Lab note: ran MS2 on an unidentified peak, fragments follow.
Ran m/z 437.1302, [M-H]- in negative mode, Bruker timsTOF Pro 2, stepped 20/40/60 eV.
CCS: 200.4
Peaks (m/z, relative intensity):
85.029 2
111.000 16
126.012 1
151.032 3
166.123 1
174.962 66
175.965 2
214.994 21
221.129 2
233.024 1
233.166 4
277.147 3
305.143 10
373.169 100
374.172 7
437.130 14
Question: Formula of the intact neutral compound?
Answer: C21H27ClN2O4S
Question: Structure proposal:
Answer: O=C1C(NC(=O)C2(S(=O)(=O)c3ccc(Cl)cc3)CC2)CCCN1C1CCCCC1
Question: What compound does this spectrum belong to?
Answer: 1-(4-chlorobenzenesulfonyl)-N-(1-cyclohexyl-2-oxopiperidin-3-yl)cyclopropane-1-carboxamide
